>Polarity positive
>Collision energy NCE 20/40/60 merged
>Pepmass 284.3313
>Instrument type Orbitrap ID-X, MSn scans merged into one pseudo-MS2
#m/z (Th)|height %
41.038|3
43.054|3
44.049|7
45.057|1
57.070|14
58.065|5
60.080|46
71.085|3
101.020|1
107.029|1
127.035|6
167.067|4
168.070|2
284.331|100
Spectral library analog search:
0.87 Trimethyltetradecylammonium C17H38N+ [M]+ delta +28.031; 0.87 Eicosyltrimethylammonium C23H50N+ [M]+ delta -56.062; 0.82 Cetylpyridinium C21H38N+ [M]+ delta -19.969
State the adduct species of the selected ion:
[M]+
Which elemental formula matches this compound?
C19H42N+
Give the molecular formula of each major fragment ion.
60.080 C3H10N+, 57.070 C4H9+, 44.049 C2H6N+
What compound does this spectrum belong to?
cetrimonium
Propose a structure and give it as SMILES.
CCCCCCCCCCCCCCCC[N+](C)(C)C
